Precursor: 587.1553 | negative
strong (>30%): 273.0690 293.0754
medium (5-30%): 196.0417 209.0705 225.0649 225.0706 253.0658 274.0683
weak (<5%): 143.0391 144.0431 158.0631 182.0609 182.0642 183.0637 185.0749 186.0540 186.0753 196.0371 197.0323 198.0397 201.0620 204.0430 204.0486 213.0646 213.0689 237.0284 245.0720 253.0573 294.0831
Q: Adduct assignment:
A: [2M-H]-
Q: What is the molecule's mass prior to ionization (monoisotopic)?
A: 294.0816
Q: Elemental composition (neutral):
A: C14H12F2N2O3
Q: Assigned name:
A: 2-[3-(difluoromethyl)-3-hydroxyazetidine-1-carbonyl]-1,4-dihydroquinolin-4-one
Q: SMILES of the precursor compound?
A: O=C(c1cc(=O)c2ccccc2[nH]1)N1CC(O)(C(F)F)C1
Q: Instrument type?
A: Bruker timsTOF Pro 2
Q: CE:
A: 40 eV
Q: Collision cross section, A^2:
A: 222.3
